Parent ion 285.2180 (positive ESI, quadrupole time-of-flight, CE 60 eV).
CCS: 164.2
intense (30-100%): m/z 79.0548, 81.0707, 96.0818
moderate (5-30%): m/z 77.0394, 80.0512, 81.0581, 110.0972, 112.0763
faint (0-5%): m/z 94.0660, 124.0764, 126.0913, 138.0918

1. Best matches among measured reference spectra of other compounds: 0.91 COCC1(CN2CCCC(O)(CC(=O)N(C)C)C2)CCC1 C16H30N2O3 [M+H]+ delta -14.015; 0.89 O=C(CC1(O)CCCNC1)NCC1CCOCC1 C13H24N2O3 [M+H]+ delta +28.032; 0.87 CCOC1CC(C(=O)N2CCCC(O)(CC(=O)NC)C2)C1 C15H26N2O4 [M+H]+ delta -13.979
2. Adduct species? [M+H]+
3. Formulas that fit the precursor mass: C15H28N2O3 (+2.6 ppm), C13H25FN6 (-6.2 ppm), C15H28F4 (-7.0 ppm), C8H25FN8O2 (+8.0 ppm)
4. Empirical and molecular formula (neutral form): C15H28N2O3
5. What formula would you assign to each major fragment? 112.0763 C6H10NO+, 110.0972 C7H12N+, 96.0818 C6H10N+, 81.0707 C6H9+, 81.0581 C5H7N+, 80.0512 C5H6N+, 79.0548 C6H7+, 77.0394 C6H5+
6. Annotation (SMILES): CNC(=O)CC1(O)CCCN(CC2(COC)CCC2)C1
